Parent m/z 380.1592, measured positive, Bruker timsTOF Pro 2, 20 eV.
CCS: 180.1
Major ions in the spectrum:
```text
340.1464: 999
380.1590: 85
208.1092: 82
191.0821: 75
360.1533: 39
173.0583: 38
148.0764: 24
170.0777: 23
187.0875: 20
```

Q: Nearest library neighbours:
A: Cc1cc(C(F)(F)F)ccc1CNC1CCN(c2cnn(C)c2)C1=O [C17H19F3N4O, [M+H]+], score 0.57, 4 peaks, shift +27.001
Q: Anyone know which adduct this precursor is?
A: [M+H]+
Q: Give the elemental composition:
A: C19H20F3N3O2
Q: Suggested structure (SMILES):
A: CNC(=O)c1ccc(CNC(=O)NC(C)c2ccc(C(F)(F)F)cc2)cc1
